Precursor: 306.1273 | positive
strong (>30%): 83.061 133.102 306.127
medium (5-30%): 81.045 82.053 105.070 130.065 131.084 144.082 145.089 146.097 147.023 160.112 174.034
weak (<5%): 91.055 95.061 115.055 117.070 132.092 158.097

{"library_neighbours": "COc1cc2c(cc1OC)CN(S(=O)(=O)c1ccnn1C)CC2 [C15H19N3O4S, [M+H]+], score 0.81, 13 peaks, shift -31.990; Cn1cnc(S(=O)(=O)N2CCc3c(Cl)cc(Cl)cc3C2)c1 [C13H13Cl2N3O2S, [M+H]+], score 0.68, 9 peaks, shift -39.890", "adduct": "[M+H]+", "neutral_mass": "305.1198", "formula": "C15H19N3O2S", "precursor_ion": "C15H20N3O2S+", "smiles": "Cc1cc(C)c2c(c1)CN(S(=O)(=O)c1ccnn1C)CC2", "instrument": "Bruker timsTOF Pro 2", "collision_energy": "stepped 20/40/60 eV", "ccs": "170.3"}
